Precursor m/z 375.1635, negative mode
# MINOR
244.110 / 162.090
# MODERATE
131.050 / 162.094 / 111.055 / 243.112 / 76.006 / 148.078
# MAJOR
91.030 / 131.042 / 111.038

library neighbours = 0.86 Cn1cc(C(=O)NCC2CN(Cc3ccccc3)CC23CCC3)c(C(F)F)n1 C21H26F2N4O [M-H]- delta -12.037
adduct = [M-H]-
neutral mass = 376.1711
formula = C19H22F2N4O2
fragments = 243.112 C14H15N2O2-; 131.050 C9H7O-; 131.042 C5H5F2N2-; 111.055 C5H7N2O-; 91.030 C5H3N2-
smiles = Cn1cc(C(=O)NC2CCN(C(=O)CCc3ccccc3)C2)c(C(F)F)n1
name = 3-(difluoromethyl)-1-methyl-N-[1-(3-phenylpropanoyl)pyrrolidin-3-yl]-1H-pyrazole-4-carboxamide
instrument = Bruker timsTOF Pro 2
collision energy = 40 eV
ccs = 202.7
